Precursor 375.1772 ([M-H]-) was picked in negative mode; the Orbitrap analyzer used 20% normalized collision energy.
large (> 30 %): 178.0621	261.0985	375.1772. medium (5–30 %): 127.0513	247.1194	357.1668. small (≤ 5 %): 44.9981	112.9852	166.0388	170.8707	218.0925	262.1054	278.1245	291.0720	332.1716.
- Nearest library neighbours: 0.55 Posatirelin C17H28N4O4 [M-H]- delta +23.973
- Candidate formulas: C11H25N10O3P (-1.0 ppm), C18H33O4PS (+2.0 ppm), C10H29N6O7P (+2.5 ppm), C17H24N6O4 (-3.8 ppm); 38 CHNOPSFCl formulas within 5 ppm
- Candidate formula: C17H24N6O4
- Elemental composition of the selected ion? C17H23N6O4-
- Structure, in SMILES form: C1(=O)CCC(C(=O)NC(Cc2cncn2C)C(=O)N2CCCC2C(N)=O)N1
- Chemical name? L-Prolinamide,5-oxo-L-prolyl-3-methyl-L-histidyl-
